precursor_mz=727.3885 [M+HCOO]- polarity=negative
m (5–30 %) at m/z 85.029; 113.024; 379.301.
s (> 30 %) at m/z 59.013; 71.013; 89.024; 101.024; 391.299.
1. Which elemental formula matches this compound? C36H58O12
2. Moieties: carboxylic acid, alcohol, glycoside
3. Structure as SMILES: C1C(O)C(OC2OC(CO)C(O)C(O)C2O)C(CO)(CO)C2CCC3(C)C(CC=C4C5CC(C)(C)CCC5(C(=O)O)C(O)CC43C)C12C
4. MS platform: Orbitrap ID-X
5. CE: NCE 60
